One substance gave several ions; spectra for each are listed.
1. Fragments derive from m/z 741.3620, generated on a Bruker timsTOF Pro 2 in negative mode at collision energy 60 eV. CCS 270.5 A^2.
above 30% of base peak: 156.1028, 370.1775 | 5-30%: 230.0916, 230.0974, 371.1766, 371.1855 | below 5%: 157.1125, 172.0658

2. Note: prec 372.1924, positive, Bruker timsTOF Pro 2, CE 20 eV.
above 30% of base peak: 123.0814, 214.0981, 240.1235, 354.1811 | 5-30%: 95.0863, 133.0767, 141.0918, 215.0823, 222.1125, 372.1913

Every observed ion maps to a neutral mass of 371.1846 from 741.3620 as [2M-H]-; 371.1851 from 372.1924 as [M+H]+.
Question: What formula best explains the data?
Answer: C20H25N3O4
Question: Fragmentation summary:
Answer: from the [2M-H]- precursor, 370.1775 C20H24N3O4-; 230.0916 C12H12N3O2-; 156.1028 C8H14NO2-
Question: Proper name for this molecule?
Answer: 2-{3-[3-(4-methylphenyl)-1,2,4-oxadiazol-5-yl]propanamido}cycloheptane-1-carboxylic acid
Question: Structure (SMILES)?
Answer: Cc1ccc(-c2noc(CCC(=O)NC3CCCCCC3C(=O)O)n2)cc1
